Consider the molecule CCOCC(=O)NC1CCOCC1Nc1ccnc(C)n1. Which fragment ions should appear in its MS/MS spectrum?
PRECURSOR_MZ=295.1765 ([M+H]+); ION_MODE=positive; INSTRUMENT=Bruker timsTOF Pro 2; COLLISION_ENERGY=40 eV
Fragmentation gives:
83.050|31,93.045|8,95.061|10,109.077|8,110.072|100,122.072|44,136.087|25,162.103|30,164.082|46,174.103|24,192.114|69,209.140|12,221.140|7,231.125|20,277.167|14,295.178|15
CCS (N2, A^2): 173.0
